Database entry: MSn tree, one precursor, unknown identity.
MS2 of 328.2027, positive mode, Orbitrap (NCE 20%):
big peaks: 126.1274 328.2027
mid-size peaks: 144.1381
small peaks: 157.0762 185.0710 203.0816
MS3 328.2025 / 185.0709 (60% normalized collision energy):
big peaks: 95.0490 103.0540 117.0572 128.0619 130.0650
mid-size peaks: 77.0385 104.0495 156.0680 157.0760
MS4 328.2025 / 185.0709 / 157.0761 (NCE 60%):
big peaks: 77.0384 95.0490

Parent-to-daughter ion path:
C19H26N3O2+, minus C8H17NO gives C11H9N2O+, minus CO gives C10H9N2+
{"adduct": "[M+H]+", "formula": "C19H25N3O2", "smiles": "CCC1(CO)CCN(C(=O)Cc2ccn(-c3ccccc3)n2)CC1"}
